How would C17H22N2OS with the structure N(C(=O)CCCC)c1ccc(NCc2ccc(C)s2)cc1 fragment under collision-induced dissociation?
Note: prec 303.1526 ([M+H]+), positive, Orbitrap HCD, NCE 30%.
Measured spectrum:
**tall** 111.026 [C6H7S+]
**medium** 121.076 [C7H9N2+] 193.133 [C11H17N2O+] 205.133 [C12H17N2O+]
**short** 109.076 [C6H9N2+]
